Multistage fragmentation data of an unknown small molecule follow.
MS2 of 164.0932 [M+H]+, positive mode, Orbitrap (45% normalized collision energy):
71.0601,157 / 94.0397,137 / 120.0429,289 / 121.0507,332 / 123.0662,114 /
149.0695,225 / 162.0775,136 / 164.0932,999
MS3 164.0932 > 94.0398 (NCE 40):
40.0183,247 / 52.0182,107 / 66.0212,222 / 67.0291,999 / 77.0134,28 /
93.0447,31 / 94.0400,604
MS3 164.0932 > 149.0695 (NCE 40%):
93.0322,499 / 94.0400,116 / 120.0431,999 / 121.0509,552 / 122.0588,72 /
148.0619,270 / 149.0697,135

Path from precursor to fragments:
C7H10N5+ -(CH3)-> C6H7N5+
FORMULA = C7H9N5
NAME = 6-dimethylaminopurine
SMILES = c1(N(C)C)ncnc2nc[nH]c12
